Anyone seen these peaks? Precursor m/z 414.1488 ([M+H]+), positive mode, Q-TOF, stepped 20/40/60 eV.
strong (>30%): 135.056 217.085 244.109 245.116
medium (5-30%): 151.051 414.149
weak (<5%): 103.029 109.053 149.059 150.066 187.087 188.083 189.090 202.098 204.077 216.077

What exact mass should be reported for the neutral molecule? 413.1409
Precursor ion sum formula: C21H24N3O4S+
Note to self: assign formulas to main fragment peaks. 244.109 C13H14N3O2+, 135.056 C7H7N2O+
Note: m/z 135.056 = C7H7N2O+
Fragment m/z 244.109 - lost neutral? C8H10O2S
Formula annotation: C21H23N3O4S
Degree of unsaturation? 12
What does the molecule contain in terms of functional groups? sulfone; methoxy; benzene ring; pyridine
Which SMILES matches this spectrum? COc1cc(-c2noc(C3(S(=O)(=O)c4cc(C)ccc4C)CCCC3)n2)ccn1
